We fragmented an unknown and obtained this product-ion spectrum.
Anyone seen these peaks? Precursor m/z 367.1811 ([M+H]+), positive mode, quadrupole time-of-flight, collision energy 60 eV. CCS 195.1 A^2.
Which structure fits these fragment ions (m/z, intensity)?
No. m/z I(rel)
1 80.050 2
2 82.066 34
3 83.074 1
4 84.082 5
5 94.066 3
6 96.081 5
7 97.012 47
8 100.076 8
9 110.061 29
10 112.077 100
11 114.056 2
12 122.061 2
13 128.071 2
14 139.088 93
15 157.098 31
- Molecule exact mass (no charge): 366.1726
- Molecular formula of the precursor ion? C17H27N4O3S+
- Which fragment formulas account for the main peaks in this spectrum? 139.088 C7H11N2O+, 112.077 C6H10NO+, 97.012 C5H5S+
- Propose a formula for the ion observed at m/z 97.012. C5H5S+
- What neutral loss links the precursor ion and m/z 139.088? C10H16N2O2S
- Which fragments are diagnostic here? 84.082 = tetrahydropyridinium (piperidine type)
- From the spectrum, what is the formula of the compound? C17H26N4O3S
- Double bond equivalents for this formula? 7
- Annotated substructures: amide, alcohol, tertiary amine, piperidine, piperazine, thiophene
- Compound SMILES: NC(=O)C1(O)CCCN(CC(=O)N2CCN(Cc3cccs3)CC2)C1
